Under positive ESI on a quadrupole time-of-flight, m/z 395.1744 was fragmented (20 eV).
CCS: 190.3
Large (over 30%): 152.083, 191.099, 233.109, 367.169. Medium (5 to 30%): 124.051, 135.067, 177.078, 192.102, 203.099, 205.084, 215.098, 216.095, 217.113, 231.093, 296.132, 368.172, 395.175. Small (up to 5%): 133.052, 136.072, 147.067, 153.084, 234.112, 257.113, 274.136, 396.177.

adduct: [M+H]+
formula: C19H19FN8O
groups: aniline nitrogen; benzene ring; morpholine; pyrazole; aryl fluoride
smiles: c1(F)ccccc1-n1nc(C)c(C2COCCN2c2nccn3nnnc23)c1C
